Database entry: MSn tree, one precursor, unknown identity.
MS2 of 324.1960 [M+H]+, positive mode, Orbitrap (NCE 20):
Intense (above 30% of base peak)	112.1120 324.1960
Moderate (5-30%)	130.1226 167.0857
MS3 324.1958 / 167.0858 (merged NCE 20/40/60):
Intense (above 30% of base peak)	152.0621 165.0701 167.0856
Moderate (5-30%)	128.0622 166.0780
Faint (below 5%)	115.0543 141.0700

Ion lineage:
C21H26NO2+, minus C8H15NO2 gives C13H11+
1. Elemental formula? C21H25NO2
2. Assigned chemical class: Benzene and substituted derivatives / Diphenylmethanes
3. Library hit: piperidolate
4. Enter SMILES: c1ccc(C(C(=O)OC2CCCN(CC)C2)c2ccccc2)cc1
